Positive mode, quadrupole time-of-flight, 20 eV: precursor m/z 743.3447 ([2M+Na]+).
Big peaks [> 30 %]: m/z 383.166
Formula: C16H23F3N4O2
